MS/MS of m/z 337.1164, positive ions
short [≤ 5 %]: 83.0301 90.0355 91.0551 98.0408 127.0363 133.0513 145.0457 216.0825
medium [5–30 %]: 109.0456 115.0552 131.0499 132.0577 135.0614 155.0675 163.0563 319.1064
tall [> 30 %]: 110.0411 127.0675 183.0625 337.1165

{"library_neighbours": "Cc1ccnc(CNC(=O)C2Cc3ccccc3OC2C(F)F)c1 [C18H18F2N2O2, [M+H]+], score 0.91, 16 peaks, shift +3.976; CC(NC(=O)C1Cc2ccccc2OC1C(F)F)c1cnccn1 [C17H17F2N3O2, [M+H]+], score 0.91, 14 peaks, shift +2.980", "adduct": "[M+H]+", "formula": "C17H15F3N2O2", "smiles": "O=C(NCc1ncccc1F)C1Cc2ccccc2OC1C(F)F", "instrument": "Bruker timsTOF Pro 2", "collision_energy": "20/40/60 eV combined", "ccs": "171.8"}
